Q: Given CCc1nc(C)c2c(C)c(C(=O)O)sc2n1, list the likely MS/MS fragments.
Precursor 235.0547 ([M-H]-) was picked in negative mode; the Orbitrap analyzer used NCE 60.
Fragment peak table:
mass  RA  ion
57.9752  999
161.0175  170  C8H5N2S-
174.0244  164  C9H6N2S-
175.0328  286  C9H7N2S-
176.0407  425  C9H8N2S-
189.0484  869  C10H9N2S-
191.0642  481  C10H11N2S-
